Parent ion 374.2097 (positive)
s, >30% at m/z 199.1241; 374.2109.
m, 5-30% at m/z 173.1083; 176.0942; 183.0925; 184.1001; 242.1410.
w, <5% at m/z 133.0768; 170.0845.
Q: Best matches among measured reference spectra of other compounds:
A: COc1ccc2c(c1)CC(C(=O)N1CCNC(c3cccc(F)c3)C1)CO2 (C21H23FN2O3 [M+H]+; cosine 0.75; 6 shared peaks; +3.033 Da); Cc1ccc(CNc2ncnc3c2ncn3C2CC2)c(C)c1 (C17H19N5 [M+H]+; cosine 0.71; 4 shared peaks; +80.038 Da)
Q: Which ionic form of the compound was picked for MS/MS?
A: [M+H]+
Q: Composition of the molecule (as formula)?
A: C21H23N7
Q: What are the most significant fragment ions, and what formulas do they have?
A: 242.1410 C13H16N5+, 199.1241 C13H15N2+, 184.1001 C12H12N2+, 183.0925 C12H11N2+, 176.0942 C8H10N5+, 173.1083 C11H13N2+
Q: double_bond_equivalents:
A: 14
Q: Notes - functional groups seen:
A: benzene ring; piperidine; imidazole; pyrimidine
Q: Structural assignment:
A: Cc1ccc2[nH]c(C3CCCN(c4ncnc5c4ncn5C4CC4)C3)nc2c1
Q: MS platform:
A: Bruker timsTOF Pro 2
Q: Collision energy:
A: stepped 20/40/60 eV
Q: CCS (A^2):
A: 192.2
